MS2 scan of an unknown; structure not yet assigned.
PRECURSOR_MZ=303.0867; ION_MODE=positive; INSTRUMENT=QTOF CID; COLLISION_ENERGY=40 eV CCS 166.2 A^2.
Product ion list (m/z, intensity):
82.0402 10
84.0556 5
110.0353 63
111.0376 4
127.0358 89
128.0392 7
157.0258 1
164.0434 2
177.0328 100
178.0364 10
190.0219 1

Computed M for [M+H]+: 303.0867 - 1.0073 = 302.0794
Formula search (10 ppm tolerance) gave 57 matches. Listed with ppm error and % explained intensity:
C12H10F4N4O +1.2 ppm, 100%
C10H7FN10O +2.0 ppm, 99%
C8H12FN8O2P -3.5 ppm, 100%
C10H15N4O5P +4.7 ppm, 100%
Same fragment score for C12H10F4N4O and C10H15N4O5P; reported formula C12H10F4N4O (error +1.2 ppm, RDBE 8).
Fragment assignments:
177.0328 C8H5F4+, loss of C4H6N4O
110.0353 C4H4N3O+, loss of C8H7F4N
84.0556 C3H6N3+, loss of C9H5F4NO
82.0402 C3H4N3+, loss of C9H7F4NO
Cleavage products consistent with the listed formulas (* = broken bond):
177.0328 *C(c1ccc(F)cc1)C(F)(F)F
110.0353 *C(=O)Nc1cc[nH]n1
84.0556 *Nc1cc[nH]n1
82.0402 *Nc1cc[nH]n1
Final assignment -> 3-(1H-pyrazol-3-yl)-1-[(1S)-2,2,2-trifluoro-1-(4-fluorophenyl)ethyl]urea, C12H10F4N4O, O=C(Nc1cc[nH]n1)NC(c1ccc(F)cc1)C(F)(F)F
Stereochemistry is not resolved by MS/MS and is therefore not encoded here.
